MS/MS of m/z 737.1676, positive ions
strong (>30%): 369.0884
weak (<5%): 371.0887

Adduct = [2M+H]+
Neutral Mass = 368.0807
Formula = C16H18Cl2N4O2
Rdbe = 9
Instrument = Bruker timsTOF Pro 2
Collision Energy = 20 eV
Ccs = 259.0
